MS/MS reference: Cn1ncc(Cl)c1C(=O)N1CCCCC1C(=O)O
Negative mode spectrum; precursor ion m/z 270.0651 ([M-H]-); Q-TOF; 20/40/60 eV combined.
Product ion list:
minor, up to 5%: 110.0611 [C6H8NO-], 154.0507 [C7H8NO3-]
intermediate, 5 to 30%: 72.9731, 87.9964, 100.9915 [C3H2ClN2-], 190.0987 [C10H12N3O-]
dominant, over 30%: 115.0065 [C4H4ClN2-], 226.0751 [C10H13ClN3O-], 270.0658 [C11H13ClN3O3-]
Ion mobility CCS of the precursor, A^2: 156.6
